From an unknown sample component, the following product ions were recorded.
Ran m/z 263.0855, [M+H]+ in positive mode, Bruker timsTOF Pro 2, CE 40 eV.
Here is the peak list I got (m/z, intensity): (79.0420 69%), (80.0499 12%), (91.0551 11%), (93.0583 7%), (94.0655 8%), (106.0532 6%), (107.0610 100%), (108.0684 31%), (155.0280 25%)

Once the [M+H]+ adduct is accounted for, M = 263.0855 - 1.0073 = 262.0782 Da.
We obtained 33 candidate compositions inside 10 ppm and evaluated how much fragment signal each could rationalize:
C11H8F2N6 +1.4 ppm, 100%
C13H14N2O2S +2.4 ppm, 100%
C9H14N2O7 -7.2 ppm, 100%
Equal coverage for C13H14N2O2S and C11H8F2N6 in the MS/MS; the formula we report is C13H14N2O2S (+2.4 ppm, RDBE 8).
Interpreting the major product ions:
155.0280 C6H7N2OS+, loss of C7H8O
108.0684 C6H8N2+, loss of C7H7O2S
107.0610 C6H7N2+, loss of C7H8O2S
106.0532 C6H6N2+, loss of C7H9O2S
94.0655 C6H8N+, loss of C7H7NO2S
93.0583 C6H7N+, loss of C7H8NO2S
91.0551 C7H7+, loss of C6H8N2O2S; benzyl/tropylium
80.0499 C5H6N+, loss of C8H9NO2S
79.0420 C5H5N+, loss of C8H10NO2S
Substructures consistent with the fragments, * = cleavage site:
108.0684 *NCc1cccnc1
107.0610 *NCc1cccnc1
106.0532 *NCc1cccnc1
94.0655 *Cc1cccnc1
The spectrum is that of 1-phenyl-N-[(pyridin-3-yl)methyl]methanesulfonamide, C13H14N2O2S, SMILES O=S(=O)(Cc1ccccc1)NCc1cccnc1.
